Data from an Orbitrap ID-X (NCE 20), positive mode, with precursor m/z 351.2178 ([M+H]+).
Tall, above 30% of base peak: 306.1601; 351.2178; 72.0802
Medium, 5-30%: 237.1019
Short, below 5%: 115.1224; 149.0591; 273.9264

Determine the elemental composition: C21H26N4O. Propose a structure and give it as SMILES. CCN(CCN(C)C)c1nc(-c2ccc(OC)cc2)nc2ccccc12. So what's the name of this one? N-[2-(DIMETHYLAMINO)ETHYL]-N-ETHYL-2-(4-METHOXYPHENYL)QUINAZOLIN-4-AMINE.
